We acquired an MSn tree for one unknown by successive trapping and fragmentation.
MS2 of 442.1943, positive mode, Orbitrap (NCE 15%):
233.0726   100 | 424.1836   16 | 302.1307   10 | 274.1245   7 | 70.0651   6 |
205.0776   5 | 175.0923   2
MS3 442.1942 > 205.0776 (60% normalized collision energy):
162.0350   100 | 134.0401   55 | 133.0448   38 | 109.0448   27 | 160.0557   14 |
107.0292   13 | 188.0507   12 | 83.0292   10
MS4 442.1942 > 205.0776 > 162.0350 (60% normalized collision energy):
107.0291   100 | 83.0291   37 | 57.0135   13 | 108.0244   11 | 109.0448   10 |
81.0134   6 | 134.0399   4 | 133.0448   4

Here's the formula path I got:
C24H26F2N3O3+ -(C13H16FNO2)-> C11H10FN2O+ -(C2H5N)-> C9H5FNO+
adduct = [M+H]+
formula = C24H25F2N3O3
smiles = Cc1cc(-c2noc(CCC(=O)N3CCCC3CC(O)c3ccc(F)cc3)n2)ccc1F
